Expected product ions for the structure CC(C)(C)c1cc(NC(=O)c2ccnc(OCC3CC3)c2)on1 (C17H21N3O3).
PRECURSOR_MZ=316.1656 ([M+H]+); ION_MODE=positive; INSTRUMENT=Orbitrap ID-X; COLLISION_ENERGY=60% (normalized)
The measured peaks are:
53.039: 5, 55.054: 100, 56.049: 4, 57.070: 20, 67.018: 2, 68.013: 6, 80.049: 3, 94.029: 18, 111.055: 4, 121.040: 29, 122.024: 27, 136.039: 3, 139.050: 54, 140.034: 13, 165.030: 9, 179.045: 6
